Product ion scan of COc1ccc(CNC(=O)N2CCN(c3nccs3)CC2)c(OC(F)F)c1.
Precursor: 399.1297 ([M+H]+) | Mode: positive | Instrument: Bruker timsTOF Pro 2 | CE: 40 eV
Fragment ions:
                   Mass  relative abundance [%]              assignment
                127.033                       8                C5H7N2S+
                137.060                       6
                139.056                      63
                153.049                       2
                170.075                      19               C7H12N3S+
                187.057                     100               C9H9F2O2+
                196.054                      11              C8H10N3OS+
Collision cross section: 180.2
